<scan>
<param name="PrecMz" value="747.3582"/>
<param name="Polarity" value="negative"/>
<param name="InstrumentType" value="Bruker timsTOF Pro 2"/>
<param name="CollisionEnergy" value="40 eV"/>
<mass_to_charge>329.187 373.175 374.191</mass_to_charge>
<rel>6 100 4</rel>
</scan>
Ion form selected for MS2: [2M-H]-. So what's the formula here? C20H26N2O5. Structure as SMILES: c1cc(C(=O)N2CCC(C(=O)O)CC2)ccc1NC(=O)C1CCOC(C)C1.
